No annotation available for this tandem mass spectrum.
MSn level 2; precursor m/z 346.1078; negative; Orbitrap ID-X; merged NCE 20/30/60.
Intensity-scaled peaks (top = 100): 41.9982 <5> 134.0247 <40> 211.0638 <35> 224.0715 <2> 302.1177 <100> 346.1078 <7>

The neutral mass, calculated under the [M-H]- assumption, is 346.1078 + 1.0073 = 347.1151 Da.
5 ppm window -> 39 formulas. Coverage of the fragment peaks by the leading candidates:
C13H21N3O6S -0.1 ppm, 100%
C16H18ClN5O2 +0.5 ppm, 100%
C21H17NO4 -2.0 ppm, 100%
Tie-break: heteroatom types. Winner C21H17NO4 (-2.0 ppm, RDBE 14); runner-up C13H21N3O6S needs more element kinds.
Annotated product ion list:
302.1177 C20H16NO2-, loss of carbon dioxide (CO2)
211.0638 C13H9NO2-, loss of C8H7O2
134.0247 C7H4NO2-, loss of C14H12O2
41.9982 CNO-, loss of C20H16O3; cyanate
Rough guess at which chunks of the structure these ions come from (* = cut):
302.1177 *c1ccccc1C(=O)Nc1ccc(Oc2ccc(C)cc2)cc1
134.0247 *Oc1ccc(NC(*)=O)cc1
The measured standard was 2-[[4-(4-methylphenoxy)phenyl]carbamoyl]benzoic acid (C21H17NO4), SMILES Cc1ccc(Oc2ccc(NC(=O)c3ccccc3C(=O)O)cc2)cc1.
